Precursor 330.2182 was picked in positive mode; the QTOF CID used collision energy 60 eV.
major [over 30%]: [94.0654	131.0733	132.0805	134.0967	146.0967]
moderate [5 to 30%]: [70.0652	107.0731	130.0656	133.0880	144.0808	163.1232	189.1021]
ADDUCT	[M+H]+
FORMULA	C19H27N3O2
SMILES	Cc1cccc(C2CCCN2C(=O)NC2CCOC(C3CC3)C2)n1
